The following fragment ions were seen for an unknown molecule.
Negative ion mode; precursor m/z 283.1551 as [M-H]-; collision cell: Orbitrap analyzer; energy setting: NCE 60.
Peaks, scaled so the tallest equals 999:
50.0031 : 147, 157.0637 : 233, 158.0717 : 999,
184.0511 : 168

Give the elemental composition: C16H20N4O
Resolved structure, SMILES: C1(CCC(=O)Nc2ccc(-n3cccn3)cc2)CCNC1
